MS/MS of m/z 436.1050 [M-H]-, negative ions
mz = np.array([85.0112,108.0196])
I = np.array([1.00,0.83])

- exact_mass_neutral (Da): 437.1122
- Chemical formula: C22H17F2N5OS
- Double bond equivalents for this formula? 16
- Chemotaxonomic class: Benzene and substituted derivatives / Phenylpropanes
- Please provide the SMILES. C(#N)c1ccc(-c2csc(C(C)C(O)(Cn3cncn3)c3cc(F)ccc3F)n2)cc1
- Record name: Isavuconazole
- Which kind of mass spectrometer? Orbitrap ID-X
- Which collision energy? 60% (normalized)
